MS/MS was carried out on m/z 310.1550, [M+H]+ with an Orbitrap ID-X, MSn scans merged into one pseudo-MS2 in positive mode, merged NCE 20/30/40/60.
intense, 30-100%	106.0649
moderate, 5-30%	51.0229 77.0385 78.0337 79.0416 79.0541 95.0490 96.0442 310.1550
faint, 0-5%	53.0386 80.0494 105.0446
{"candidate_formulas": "C18H19N3O2 (0.0 ppm), C10H20F5N3O2 (+0.5 ppm), C10H21ClFN7O (-0.9 ppm); 14 CHNOPSFCl formulas within 5 ppm", "formula": "C18H19N3O2", "fragments": "106.0649 C7H8N+, 80.0494 C5H6N+, 79.0416 C5H5N+, 78.0337 C5H4N+, 77.0385 C6H5+", "name": "EiM08-38373", "smiles": "Cn1ccc2c(OCC(=O)NCCc3ccncc3)cccc21"}
